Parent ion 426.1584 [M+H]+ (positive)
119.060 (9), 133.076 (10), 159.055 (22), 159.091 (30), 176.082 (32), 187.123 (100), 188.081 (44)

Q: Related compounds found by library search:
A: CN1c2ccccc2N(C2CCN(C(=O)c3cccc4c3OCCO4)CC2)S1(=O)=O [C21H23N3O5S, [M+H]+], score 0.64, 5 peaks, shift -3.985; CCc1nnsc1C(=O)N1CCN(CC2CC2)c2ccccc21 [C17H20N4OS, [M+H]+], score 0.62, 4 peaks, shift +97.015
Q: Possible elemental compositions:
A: C16H24ClN9OS (-0.4 ppm), C17H27F3N3O2PS (-0.6 ppm), C21H23N5O3S (-2.4 ppm); 83 CHNOPSFCl formulas within 5 ppm
Q: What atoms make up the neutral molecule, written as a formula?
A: C21H23N5O3S
Q: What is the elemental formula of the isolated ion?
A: C21H24N5O3S+
Q: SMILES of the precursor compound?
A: Cc1nc2ccccn2c1C(=O)N1CCC(N2c3ccccc3N(C)S2(=O)=O)CC1
Q: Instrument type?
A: Orbitrap ID-X
Q: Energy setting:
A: NCE 30
